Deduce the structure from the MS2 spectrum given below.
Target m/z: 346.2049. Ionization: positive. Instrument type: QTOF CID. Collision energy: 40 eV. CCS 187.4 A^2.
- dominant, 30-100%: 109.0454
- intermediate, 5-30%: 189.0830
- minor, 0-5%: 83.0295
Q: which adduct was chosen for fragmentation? [M+H]+. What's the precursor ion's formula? C18H25FN5O+. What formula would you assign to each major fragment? 189.0830 C11H10FN2+; 109.0454 C7H6F+. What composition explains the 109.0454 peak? C7H6F+. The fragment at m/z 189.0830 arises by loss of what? C7H15N3O. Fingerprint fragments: 109.0454 = fluorobenzyl. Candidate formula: C18H24FN5O. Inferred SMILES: CCNC(=O)N1CCC(NCc2cnn(Cc3ccc(F)cc3)c2)C1.
